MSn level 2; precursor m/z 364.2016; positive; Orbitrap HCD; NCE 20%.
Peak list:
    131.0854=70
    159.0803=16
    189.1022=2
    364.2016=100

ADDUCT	[M+H]+
NEUTRAL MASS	363.1947
CANDIDATE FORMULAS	C14H26F5N3O2 (-0.5 ppm), C22H25N3O2 (-1.0 ppm), C17H25F4N3O (+2.6 ppm), C15H25N9S (-2.9 ppm); 21 CHNOPSFCl formulas within 5 ppm
FORMULA	C22H25N3O2
PRECURSOR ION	C22H26N3O2+
FRAGMENTS	159.0803 C11H11O+; 131.0854 C10H11+
SMILES	c1cc(C(=O)N2CCC(NC(=O)C3(c4ccccc4C)CC3)CC2)ccn1
